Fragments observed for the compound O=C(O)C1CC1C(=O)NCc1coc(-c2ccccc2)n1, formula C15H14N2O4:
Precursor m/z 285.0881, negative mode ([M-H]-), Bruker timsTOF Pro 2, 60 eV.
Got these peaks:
[77.039 : 209 C6H5-; 83.052 : 1000 C5H7O-; 84.046 : 867 C4H6NO-; 110.025 : 425 C5H4NO2-; 116.050 : 270 C8H6N-; 117.034 : 197; 119.051 : 322; 144.044 : 311 C9H6NO-]
